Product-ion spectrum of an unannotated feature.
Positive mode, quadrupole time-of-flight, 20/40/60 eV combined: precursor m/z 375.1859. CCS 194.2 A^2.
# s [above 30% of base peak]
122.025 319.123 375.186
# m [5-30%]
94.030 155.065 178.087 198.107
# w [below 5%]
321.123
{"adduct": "[M+H]+", "formula": "C19H26N4O2S", "smiles": "Cc1nc(N2CCN(C(=O)c3cccnc3OCC(C)C)CC2)sc1C"}
